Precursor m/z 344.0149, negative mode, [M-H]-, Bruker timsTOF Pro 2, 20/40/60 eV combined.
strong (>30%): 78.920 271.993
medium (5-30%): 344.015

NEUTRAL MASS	345.0212
FORMULA	C13H16BrNO5
RDBE	6
GROUPS	carboxylic acid, amide, furan, aryl bromide
SMILES	O=C(O)CCN(C(=O)c1coc(Br)c1)C1CCOCC1
